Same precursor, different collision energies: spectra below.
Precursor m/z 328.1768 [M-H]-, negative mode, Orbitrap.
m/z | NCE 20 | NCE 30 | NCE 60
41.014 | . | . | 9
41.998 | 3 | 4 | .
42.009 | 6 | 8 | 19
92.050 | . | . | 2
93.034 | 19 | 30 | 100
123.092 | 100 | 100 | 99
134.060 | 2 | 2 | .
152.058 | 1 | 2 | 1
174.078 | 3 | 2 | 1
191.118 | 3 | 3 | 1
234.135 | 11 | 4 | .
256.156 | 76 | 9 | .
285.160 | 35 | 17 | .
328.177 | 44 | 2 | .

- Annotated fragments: 256.156 C14H18N5-, 234.135 C11H16N5O-, 93.034 C6H5O-
- Which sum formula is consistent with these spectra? C17H23N5O2
- Molecular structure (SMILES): CC(Oc1ccccc1)C(=O)NCc1nnnn1C1CCCCC1
